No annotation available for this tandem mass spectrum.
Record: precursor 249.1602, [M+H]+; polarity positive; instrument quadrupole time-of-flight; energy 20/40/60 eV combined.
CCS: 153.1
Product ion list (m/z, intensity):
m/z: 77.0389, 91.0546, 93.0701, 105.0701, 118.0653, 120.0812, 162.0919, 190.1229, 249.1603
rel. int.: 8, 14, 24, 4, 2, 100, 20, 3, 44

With [M+H]+ as the ion type, we get M = 249.1602 - 1.0073 = 248.1529.
Q: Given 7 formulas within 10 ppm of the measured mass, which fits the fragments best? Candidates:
C7H20N8S -1.0 ppm, 14%
C14H20N2O2 +1.8 ppm, 100%
C12H25O3P -4.9 ppm, 0%
C9H21ClN6 +5.2 ppm, 13%
C7H17FN8O +8.0 ppm, 87%
The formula C14H20N2O2 best accounts for the observed fragments, at +1.8 ppm and RDBE 6.
Breaking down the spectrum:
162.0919 C10H12NO+, loss of morpholine (C4H9NO)
120.0812 C8H10N+, loss of C6H11NO2
105.0701 C8H9+, loss of C6H12N2O2
93.0701 C7H9+, loss of C7H12N2O2
91.0546 C7H7+, loss of C7H14N2O2; benzyl/tropylium
77.0389 C6H5+, loss of C8H16N2O2; phenyl
Best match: CC(=O)NCc1ccccc1CN1CCOCC1 [C14H20N2O2]
